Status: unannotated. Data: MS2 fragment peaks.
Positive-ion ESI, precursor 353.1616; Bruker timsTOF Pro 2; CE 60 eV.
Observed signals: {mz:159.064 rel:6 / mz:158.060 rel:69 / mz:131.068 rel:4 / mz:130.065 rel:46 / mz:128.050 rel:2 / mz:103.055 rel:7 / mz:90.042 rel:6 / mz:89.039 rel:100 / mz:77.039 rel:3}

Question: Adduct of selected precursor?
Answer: [M+H]+
Question: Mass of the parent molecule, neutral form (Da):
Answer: 352.1535
Question: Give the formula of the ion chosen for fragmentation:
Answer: C19H21N4O3+
Question: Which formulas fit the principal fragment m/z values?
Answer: 158.060 C10H8NO+; 130.065 C9H8N+
Question: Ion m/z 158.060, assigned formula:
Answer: C10H8NO+
Question: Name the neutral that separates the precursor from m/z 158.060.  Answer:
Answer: C9H13N3O2
Question: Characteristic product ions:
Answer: 77.039 = phenyl
Question: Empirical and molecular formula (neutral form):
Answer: C19H20N4O3
Question: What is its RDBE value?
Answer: 12
Question: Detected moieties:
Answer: amide, benzene ring, indole, pyrrolidine
Question: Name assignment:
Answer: 2-[(3aS,6aS)-3a-(5-methyl-1,3,4-oxadiazol-2-yl)-hexahydro-1H-furo[3,4-c]pyrrole-5-carbonyl]-1-methyl-1H-indole
Question: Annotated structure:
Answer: Cc1nnc(C23COCC2CN(C(=O)c2cc4ccccc4n2C)C3)o1
